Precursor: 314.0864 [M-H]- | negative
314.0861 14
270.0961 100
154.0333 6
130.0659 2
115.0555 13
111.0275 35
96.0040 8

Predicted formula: C17H17NO3S
Exercise: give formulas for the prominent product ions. 270.0961 C16H16NOS-, 115.0555 C9H7-, 111.0275 C6H7S-
What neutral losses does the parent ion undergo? CO2 (carbon dioxide) to 270.0961
Proposed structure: CC(C(=O)NC1CC(C(=O)O)c2ccccc21)c1cccs1
MS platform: Bruker timsTOF Pro 2
Which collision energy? 20/40/60 eV combined
CCS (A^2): 173.4
